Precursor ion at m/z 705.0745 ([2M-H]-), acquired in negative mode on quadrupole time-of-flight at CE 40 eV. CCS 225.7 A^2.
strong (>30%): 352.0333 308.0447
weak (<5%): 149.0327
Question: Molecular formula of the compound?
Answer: C10H10F3N5O4S
